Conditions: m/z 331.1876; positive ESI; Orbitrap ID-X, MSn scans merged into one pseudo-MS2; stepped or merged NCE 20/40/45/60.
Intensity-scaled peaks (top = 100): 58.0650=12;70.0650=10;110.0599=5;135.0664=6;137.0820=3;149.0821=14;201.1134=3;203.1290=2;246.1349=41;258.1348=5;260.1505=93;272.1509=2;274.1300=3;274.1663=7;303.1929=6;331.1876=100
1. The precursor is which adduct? [M+H]+
2. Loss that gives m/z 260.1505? C3H5NO
3. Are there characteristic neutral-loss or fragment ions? 70.0650 = pyrrolinium (proline/pyrrolidine immonium)
4. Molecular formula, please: C16H22N6O2
5. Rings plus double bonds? 9
6. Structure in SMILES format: CN1CCN(c2cc(N3CCC4(CNC(=O)C4)C3)ncn2)CC1=O
